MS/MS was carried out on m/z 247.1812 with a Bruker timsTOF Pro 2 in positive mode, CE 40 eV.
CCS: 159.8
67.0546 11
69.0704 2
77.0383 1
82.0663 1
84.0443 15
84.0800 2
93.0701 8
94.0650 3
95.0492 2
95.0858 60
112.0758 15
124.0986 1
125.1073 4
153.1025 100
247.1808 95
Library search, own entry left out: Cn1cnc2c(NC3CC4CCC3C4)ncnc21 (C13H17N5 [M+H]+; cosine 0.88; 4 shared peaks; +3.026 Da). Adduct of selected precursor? [M+H-H2O]+. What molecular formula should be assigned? C15H24N2O2. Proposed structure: C1C2CCC(C2)C1CC(=O)NCCC1CCC(=O)N1. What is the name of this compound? 2-{bicyclo[2.2.1]heptan-2-yl}-N-{2-[(2S)-5-oxopyrrolidin-2-yl]ethyl}acetamide.
